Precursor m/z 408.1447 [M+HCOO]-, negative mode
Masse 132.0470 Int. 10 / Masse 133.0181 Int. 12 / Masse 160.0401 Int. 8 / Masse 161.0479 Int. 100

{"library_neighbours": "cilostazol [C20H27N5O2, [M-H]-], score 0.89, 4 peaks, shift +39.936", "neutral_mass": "363.1471", "formula": "C22H21NO4", "fragments": "161.0479 C9H7NO2-, 160.0401 C9H6NO2-, 133.0181 C7H3NO2-, 132.0470 C8H6NO-", "name": "6-[2-hydroxy-3-(naphthalen-2-yloxy)propoxy]-1,2,3,4-tetrahydroquinolin-2-one", "smiles": "O=C1CCc2cc(OCC(O)COc3ccc4ccccc4c3)ccc2N1", "instrument": "Bruker timsTOF Pro 2", "collision_energy": "60 eV", "ccs": "193.2"}
